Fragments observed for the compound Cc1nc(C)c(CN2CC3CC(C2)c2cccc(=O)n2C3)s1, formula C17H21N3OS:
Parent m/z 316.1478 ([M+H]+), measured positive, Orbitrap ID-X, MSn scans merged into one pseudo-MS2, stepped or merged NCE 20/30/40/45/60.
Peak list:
tall:
126.037 [C6H8NS+] / 148.076 [C9H10NO+] / 167.064 [C8H11N2S+] / 191.118 [C11H15N2O+]
medium:
44.049 [C2H6N+] / 44.979 / 58.995 / 85.010 / 105.070 / 113.017 / 139.032 [C6H7N2S+] / 184.090 / 316.148 [C17H22N3OS+]
short:
86.006 / 103.054 / 133.052 [C8H7NO+]
